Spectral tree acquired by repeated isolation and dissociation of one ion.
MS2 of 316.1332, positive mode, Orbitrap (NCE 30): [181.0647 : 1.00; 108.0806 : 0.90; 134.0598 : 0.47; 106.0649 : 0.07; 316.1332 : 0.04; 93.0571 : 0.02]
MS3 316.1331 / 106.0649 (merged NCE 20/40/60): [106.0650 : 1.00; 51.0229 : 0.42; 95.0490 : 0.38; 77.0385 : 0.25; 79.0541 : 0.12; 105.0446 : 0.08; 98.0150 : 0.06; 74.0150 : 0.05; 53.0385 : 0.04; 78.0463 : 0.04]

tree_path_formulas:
C21H18NO2+, minus C14H10O2 gives C7H8N+
What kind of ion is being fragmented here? [M+H]+. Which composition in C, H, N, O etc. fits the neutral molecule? C21H17NO2. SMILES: CN(C(=O)Cc1coc2ccc3ccccc3c12)c1ccccc1.
